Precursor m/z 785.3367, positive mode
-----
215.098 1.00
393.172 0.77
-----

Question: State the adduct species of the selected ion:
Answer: [2M+H]+
Question: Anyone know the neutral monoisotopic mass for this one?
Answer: 392.1649
Question: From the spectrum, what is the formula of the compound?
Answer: C22H21FN4O2
Question: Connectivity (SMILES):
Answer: c1cc(NC(C)=O)cc(C(=O)NC2CCCc3c2cnn3-c2ccccc2F)c1
Question: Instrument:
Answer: Bruker timsTOF Pro 2
Question: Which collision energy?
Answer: 20/40/60 eV combined
Question: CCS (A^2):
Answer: 269.6
